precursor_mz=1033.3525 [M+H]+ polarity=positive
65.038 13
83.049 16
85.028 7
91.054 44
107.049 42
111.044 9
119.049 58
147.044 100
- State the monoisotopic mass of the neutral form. 1032.3475
- Formula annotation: C49H60O24
- Connectivity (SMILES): CC(=O)OC1C(OC2C(C)OC(Oc3cc(O)c(C4OCC(O)C(O)C4OC4OC(C)C(O)C(O)C4O)c(O)c3C(=O)CCc3ccc(O)cc3)C(OC(=O)C=Cc3ccc(O)cc3)C2O)OC(C)C(O)C1O
- MS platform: Orbitrap ID-X
- Energy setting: NCE 60
